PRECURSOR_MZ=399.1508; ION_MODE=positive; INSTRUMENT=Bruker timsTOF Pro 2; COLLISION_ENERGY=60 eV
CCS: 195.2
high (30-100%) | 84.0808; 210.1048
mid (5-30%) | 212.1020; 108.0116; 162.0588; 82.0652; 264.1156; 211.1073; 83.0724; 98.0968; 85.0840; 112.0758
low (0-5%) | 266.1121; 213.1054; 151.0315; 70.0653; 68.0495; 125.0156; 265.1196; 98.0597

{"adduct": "[M+H]+", "neutral_mass": "398.1431", "precursor_ion": "C19H28ClN2O3S+", "fragments": "210.1048 C12H17ClN+; 162.0588 C6H12NO2S+; 108.0116 C2H6NO2S+; 84.0808 C5H10N+; 82.0652 C5H8N+", "diagnostic_ions": "84.0808 = tetrahydropyridinium (piperidine type)", "formula": "C19H27ClN2O3S", "rdbe": "7", "groups": "amide, sulfonamide, benzene ring, piperidine, aryl chloride", "smiles": "CC1(c2cccc(Cl)c2)CCN(C(=O)C2CCN(S(C)(=O)=O)CC2)CC1"}
